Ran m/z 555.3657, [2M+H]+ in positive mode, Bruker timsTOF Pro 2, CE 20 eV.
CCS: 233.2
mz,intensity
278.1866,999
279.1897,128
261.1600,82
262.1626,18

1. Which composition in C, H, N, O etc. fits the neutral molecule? C15H23N3O2
2. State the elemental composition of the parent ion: C30H47N6O4+
3. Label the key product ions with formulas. 278.1866 C15H24N3O2+; 261.1600 C15H21N2O2+
4. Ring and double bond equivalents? 6
5. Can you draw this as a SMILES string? CC(N)C1CCN(C(=O)c2onc3c2CCCC3)CC1
